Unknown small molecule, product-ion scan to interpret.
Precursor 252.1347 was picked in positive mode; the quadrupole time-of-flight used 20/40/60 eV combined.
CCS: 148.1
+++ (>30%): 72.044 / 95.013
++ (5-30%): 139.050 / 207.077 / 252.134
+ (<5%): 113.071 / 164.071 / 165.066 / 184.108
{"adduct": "[M+H]+", "neutral_losses": "C2H7N (dimethylamine or ethylamine) to 207.077", "formula": "C12H17N3O3", "smiles": "CN(C)C(=O)N1CCN(C(=O)c2ccco2)CC1"}
